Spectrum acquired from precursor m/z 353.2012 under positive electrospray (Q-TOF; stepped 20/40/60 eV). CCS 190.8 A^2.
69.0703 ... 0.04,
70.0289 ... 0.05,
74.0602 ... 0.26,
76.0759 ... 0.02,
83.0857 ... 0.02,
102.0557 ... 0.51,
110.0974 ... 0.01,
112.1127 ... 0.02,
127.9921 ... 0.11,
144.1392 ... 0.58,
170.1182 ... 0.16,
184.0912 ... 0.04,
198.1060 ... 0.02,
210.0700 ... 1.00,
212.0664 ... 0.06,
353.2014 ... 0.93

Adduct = [M+H]+
Neutral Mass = 352.1933
Candidate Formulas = C17H25F5N2 (+0.4 ppm), C17H28N4O2S (+1.8 ppm), C14H27ClF2N6 (-4.1 ppm), C12H26F2N8S (-8.5 ppm), C17H33FO2S2 (+9.4 ppm); 38 CHNOPSFCl formulas within 10 ppm
Formula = C17H28N4O2S
Precursor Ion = C17H29N4O2S+
Fragments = 210.0700 C9H12N3OS+, 170.1182 C9H16NO2+, 144.1392 C8H18NO+, 127.9921 C3H2N3OS+, 102.0557 C4H8NO2+, 74.0602 C3H8NO+, 70.0289 C3H4NO+, 69.0703 C5H9+
Smiles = COCCN(C(=O)Nc1nnc(C2CCCCC2)s1)C1CCCC1
Name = 1-(5-cyclohexyl-1,3,4-thiadiazol-2-yl)-3-cyclopentyl-3-(2-methoxyethyl)urea
